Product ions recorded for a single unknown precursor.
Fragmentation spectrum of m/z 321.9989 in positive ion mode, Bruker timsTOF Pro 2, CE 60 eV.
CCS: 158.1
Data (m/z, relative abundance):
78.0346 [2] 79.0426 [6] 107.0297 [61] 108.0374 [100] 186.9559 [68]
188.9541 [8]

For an [M+H]+ ion, the uncharged species has mass 321.9989 - 1.0073 = 320.9916 Da.
Allowing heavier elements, C13H9BrFN3O fits at +1.0 ppm (RDBE 10).
Observed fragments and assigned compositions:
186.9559 C7H5BrF+, loss of C6H5N3O
108.0374 C7H5F+, loss of C6H5BrN3O
107.0297 C7H4F+, loss of C6H6BrN3O
The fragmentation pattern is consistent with O=c1n(Cc2cc(F)ccc2Br)nc2ccccn12, formula C13H9BrFN3O.
